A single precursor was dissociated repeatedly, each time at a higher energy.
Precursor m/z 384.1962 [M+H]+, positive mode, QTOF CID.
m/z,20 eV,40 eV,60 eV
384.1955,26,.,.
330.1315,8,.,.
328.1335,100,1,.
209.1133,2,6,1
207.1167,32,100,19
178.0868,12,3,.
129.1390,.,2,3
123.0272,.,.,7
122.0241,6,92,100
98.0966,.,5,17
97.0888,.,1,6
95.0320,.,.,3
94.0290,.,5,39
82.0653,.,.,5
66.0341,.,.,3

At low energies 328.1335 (C14H22N3O4S+) dominates the spectrum; 122.0241 (C6H4NO2+) does so at high energies.
Elemental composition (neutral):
C18H29N3O4S
Annotated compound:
N-methyl-N-({1-[2-(2-methylpropoxy)pyridine-3-carbonyl]piperidin-3-yl}methyl)methanesulfonamide
Inferred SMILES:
CC(C)COc1ncccc1C(=O)N1CCCC(CN(C)S(C)(=O)=O)C1
